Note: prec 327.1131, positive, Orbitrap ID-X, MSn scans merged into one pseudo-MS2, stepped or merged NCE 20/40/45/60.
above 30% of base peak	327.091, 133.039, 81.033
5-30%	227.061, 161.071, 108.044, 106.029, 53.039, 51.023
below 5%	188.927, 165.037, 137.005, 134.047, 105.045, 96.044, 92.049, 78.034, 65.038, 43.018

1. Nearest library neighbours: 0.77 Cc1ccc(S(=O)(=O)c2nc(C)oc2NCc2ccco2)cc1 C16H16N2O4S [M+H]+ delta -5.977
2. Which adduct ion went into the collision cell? [M+Na]+
3. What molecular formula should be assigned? C16H20N2O2S
4. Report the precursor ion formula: C16H20N2NaO2S+
5. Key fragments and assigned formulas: 227.061 C11H12N2NaS+; 108.044 C6H6NO+; 81.033 C5H5O+; 53.039 C4H5+
6. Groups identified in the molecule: carbamate, benzene ring, thiazole
7. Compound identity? tert-Butyl (2-phenyl-1-(thiazol-2-yl)ethyl)carbamate
8. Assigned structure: CC(C)(C)OC(=O)NC(Cc1ccccc1)c1nccs1
